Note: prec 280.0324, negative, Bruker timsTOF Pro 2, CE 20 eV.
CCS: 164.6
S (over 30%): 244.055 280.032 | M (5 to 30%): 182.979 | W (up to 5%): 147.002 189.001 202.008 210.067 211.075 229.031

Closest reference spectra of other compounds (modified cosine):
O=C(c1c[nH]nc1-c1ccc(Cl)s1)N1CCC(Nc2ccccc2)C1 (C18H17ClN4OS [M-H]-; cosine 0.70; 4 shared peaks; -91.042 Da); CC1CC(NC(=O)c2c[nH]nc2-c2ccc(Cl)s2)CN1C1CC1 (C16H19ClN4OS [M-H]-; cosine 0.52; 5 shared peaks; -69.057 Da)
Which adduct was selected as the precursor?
[M-H]-
What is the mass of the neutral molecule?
281.0390
Elemental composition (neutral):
C12H12ClN3OS
Formula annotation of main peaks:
244.055 C12H10N3OS-, 229.031 C11H7N3OS-, 182.979 C7H4ClN2S-, 147.002 C7H3N2S-
Connectivity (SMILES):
C1(C)CC1NC(=O)c1c[nH]nc1-c1ccc(Cl)s1
